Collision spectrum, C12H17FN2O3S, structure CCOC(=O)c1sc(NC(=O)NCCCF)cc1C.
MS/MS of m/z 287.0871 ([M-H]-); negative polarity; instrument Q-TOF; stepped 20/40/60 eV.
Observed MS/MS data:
- 82.9961 ... 28
- 110.0070 ... 49
- 110.9909 ... 3
- 138.0020 ... 100
- 184.0439 ... 68
- 210.0588 ... 3
- 267.0811 ... 5
- 287.0862 ... 7
CCS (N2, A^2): 171.1
